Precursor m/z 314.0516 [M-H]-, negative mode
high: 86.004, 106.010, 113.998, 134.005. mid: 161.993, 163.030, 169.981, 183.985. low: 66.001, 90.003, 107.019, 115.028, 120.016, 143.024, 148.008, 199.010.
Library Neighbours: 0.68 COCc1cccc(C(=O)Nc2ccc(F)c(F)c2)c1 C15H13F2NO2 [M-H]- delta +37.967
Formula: C13H12ClF2N3O2
Fragments: 169.981 C7H2ClFNO-, 161.993 C6H3ClF2N-, 134.005 C7HFNO-, 106.010 C6HFN-
Smiles: CC(CC#N)N(C)C(=O)C(=O)Nc1c(F)cc(Cl)cc1F
Name: N'-(4-chloro-2,6-difluorophenyl)-N-(1-cyanopropan-2-yl)-N-methylethanediamide
Instrument: Bruker timsTOF Pro 2
Collision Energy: 60 eV
Ccs: 168.1
